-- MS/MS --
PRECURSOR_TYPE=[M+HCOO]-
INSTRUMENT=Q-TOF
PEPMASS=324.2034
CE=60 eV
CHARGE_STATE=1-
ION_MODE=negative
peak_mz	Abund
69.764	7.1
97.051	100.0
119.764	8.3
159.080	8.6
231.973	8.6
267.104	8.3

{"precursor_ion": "C15H26N5O3-", "fragments": "97.051 C3H5N4-", "formula": "C14H25N5O", "rdbe": "5", "smiles": "CCn1nncc1CNC(=O)NC1CC1CC(C)(C)C", "name": "rac-3-[(1R,2R)-2-(2,2-dimethylpropyl)cyclopropyl]-1-[(1-ethyl-1H-1,2,3-triazol-5-yl)methyl]urea"}
